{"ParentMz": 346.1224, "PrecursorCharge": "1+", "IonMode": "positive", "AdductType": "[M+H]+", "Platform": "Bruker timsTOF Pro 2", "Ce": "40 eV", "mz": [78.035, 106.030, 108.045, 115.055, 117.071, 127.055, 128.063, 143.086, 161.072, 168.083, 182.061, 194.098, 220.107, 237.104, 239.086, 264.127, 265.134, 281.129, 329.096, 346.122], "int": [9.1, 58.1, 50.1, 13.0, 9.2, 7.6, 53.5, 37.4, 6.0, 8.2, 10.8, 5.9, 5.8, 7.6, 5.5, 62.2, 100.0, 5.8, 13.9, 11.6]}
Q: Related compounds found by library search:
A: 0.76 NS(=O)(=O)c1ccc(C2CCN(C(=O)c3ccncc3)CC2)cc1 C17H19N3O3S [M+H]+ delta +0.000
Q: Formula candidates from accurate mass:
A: C17H19N3O3S (+1.2 ppm), C18H20NO4P (+6.2 ppm), C10H19F3N5O3P (-7.6 ppm); 72 CHNOPSFCl formulas within 10 ppm
Q: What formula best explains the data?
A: C17H19N3O3S
Q: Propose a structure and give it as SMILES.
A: NS(=O)(=O)c1ccc(C2CCN(C(=O)c3cccnc3)CC2)cc1
